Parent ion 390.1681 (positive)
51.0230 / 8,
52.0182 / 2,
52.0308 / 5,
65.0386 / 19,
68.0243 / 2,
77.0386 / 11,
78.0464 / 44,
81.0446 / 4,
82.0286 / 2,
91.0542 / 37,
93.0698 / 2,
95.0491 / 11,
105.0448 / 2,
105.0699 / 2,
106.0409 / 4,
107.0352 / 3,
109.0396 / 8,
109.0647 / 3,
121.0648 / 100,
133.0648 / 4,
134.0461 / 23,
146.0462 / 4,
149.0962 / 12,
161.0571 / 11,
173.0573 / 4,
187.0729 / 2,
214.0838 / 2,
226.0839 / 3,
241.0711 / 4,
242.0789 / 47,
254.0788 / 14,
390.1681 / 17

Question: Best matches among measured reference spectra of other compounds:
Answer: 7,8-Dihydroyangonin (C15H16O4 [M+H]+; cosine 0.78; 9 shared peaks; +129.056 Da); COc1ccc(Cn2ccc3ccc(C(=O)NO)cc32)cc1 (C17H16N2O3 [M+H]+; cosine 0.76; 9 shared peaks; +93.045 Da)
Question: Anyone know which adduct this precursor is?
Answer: [M+H]+
Question: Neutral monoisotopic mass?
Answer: 389.1600
Question: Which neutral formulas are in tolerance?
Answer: C20H19N7O2 (+2.1 ppm), C25H21F2NO (+4.4 ppm), C16H33ClFNO2S2 (-4.4 ppm); 51 CHNOPSFCl formulas within 5 ppm
Question: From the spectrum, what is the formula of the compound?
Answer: C20H19N7O2
Question: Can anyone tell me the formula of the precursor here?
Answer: C20H20N7O2+
Question: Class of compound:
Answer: Triazolopyrimidines
Question: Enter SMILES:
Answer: COc1ccc(CCCn2ncc3c2nc(N)n2nc(-c4ccco4)nc32)cc1
Question: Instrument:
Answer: Orbitrap ID-X, MSn scans merged into one pseudo-MS2
Question: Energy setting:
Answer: merged NCE 20/40/45/60
